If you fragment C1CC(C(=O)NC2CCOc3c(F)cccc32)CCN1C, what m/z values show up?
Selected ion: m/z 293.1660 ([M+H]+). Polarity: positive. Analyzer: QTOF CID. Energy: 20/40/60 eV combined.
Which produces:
77.0390:9 C6H5+, 98.0968:7 C6H12N+, 103.0547:37 C8H7+, 108.0812:5 C7H10N+, 123.0610:29 C8H8F+,
126.0919:55 C7H12NO+, 143.1187:9 C7H15N2O+, 151.0562:48 C9H8FO+, 293.1667:100 C16H22FN2O2+
Collision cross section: 172.9
